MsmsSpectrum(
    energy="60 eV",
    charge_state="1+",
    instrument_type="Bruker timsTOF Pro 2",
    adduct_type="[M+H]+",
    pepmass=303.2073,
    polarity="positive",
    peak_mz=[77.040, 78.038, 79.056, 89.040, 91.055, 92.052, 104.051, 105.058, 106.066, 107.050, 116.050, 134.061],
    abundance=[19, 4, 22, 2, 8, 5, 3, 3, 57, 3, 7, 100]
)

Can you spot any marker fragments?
91.055 = benzyl/tropylium; 77.040 = phenyl
What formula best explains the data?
C18H26N2O2
What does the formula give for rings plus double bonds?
7
Predicted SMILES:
NC(=O)c1cccc(CN2CCCC2C2CCCCC2O)c1
